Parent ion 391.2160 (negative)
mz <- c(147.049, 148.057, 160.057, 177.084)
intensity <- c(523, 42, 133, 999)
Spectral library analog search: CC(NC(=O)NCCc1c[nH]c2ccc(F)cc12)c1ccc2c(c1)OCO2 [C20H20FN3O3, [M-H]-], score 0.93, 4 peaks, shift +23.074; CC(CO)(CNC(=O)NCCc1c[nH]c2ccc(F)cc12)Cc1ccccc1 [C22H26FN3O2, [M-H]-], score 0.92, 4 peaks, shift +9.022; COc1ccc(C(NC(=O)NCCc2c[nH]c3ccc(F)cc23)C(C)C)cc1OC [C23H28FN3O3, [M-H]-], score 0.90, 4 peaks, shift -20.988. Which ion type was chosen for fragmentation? [M+HCOO]-. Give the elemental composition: C19H27FN4O. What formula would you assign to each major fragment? 177.084 C10H10FN2-, 160.057 C10H7FN-, 147.049 C9H6FN-. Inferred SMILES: CCCN1CCC(NC(=O)NCCc2c[nH]c3ccc(F)cc23)CC1. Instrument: Bruker timsTOF Pro 2. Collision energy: 60 eV. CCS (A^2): 278.4.
